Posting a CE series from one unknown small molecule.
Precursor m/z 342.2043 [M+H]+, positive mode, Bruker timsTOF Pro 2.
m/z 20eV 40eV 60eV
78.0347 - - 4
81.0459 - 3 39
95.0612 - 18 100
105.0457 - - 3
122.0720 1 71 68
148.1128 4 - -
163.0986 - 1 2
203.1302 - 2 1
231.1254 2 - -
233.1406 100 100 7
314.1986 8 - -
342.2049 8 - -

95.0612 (C5H7N2+) becomes the base peak at high energy, while 233.1406 (C12H17N4O+) holds that role at low energy.
Candidate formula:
C17H23N7O
Structure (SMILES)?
CNc1nc(C)cc(C(=O)N2CCCC2Cn2cc(C3CC3)nn2)n1
